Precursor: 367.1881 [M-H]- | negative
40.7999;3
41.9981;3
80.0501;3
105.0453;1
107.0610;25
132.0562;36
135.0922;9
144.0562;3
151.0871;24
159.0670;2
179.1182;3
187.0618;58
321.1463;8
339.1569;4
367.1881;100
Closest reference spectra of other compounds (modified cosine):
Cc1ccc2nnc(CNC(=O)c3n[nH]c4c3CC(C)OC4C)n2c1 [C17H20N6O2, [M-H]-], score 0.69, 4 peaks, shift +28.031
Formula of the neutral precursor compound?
C19H24N6O2
Which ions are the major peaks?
187.0618 C9H7N4O-, 132.0562 C7H6N3-, 107.0610 C6H7N2-
Characteristic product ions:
41.9981 = cyanate
Number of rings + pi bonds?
11
Compound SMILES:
CCn1nc2c(c1C(=O)NCc1nnc3ccc(C)cn13)CC(C)OC2C
MS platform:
Orbitrap ID-X
Which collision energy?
stepped or merged NCE 20/30/60
